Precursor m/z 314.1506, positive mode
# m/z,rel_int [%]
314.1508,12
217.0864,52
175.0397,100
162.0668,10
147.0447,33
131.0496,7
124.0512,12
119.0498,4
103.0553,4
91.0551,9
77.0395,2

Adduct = [M+H]+
Candidate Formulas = C17H19N3O3 (+2.2 ppm), C15H21F2N3S (+2.9 ppm), C12H25F2N3S2 (-7.9 ppm); 35 CHNOPSFCl formulas within 10 ppm
Formula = C17H19N3O3
Fragments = 217.0864 C13H13O3+; 175.0397 C10H7O3+; 162.0668 C8H8N3O+; 147.0447 C9H7O2+; 124.0512 C5H6N3O+
Smiles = CCCOc1ccc2c(c1)OCC(C(=O)Nc1cnn(C)c1)=C2
Name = N-(1-methyl-1H-pyrazol-4-yl)-7-propoxy-2H-chromene-3-carboxamide
Instrument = Bruker timsTOF Pro 2
Collision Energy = stepped 20/40/60 eV
Ccs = 189.5
